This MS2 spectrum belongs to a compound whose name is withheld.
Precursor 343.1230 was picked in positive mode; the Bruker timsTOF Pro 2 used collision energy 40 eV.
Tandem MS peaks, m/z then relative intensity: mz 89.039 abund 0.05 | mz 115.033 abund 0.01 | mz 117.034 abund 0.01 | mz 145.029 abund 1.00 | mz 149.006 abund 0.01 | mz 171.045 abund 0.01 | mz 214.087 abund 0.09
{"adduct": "[M+H]+", "formula": "C17H18N4O2S", "smiles": "CCc1nsc(N2CCN(C(=O)c3coc4ccccc34)CC2)n1"}
